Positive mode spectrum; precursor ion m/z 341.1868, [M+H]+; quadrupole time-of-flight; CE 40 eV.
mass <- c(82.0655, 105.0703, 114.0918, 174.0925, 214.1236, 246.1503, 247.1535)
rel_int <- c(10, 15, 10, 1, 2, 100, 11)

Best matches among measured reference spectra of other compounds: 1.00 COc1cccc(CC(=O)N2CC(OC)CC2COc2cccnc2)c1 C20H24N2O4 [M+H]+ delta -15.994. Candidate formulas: C20H24N2O3 (+2.4 ppm), C10H22F2N8O3 (+3.6 ppm), C18H23F3N2O (+9.6 ppm); 41 CHNOPSFCl formulas within 10 ppm. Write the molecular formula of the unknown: C20H24N2O3. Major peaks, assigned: 246.1503 C15H20NO2+, 114.0918 C6H12NO+, 105.0703 C8H9+, 82.0655 C5H8N+. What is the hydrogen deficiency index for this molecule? 10. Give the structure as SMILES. COC1CC(COc2cccnc2)N(C(=O)Cc2ccccc2C)C1.
